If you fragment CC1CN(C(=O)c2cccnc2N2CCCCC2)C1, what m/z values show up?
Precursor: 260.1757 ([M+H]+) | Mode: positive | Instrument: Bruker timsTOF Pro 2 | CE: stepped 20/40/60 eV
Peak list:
m/z	intensité	attribution
78.034	6	C5H4N+
92.050	3
116.050	3	C8H6N+
119.061	3	C7H7N2+
121.040	2	C6H5N2O+
131.061	4	C8H7N2+
132.068	3	C8H8N2+
133.076	22	C8H9N2+
135.056	4	C7H7N2O+
145.077	2	C9H9N2+
147.056	5	C8H7N2O+
147.092	2	C9H11N2+
156.069	3	C10H8N2+
161.072	35	C9H9N2O+
169.076	2	C11H9N2+
171.092	13	C11H11N2+
189.103	100	C11H13N2O+
260.176	37	C15H22N3O+
